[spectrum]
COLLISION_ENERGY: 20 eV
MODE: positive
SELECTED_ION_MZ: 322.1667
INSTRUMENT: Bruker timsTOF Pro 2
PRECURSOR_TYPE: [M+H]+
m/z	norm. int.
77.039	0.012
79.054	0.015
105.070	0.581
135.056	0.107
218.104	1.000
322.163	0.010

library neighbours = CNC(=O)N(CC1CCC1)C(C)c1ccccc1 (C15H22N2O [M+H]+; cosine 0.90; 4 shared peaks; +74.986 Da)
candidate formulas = C18H19N5O (+1.4 ppm), C10H20F5N5O (+1.9 ppm), C18H27NS2 (+2.9 ppm), C17H23NO5 (+5.6 ppm); 28 CHNOPSFCl formulas within 10 ppm
formula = C18H19N5O
groups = amide, benzene ring, pyrazole
smiles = CC(c1ccccc1)n1cc(NC(=O)c2c[nH]nc2C2CC2)cn1
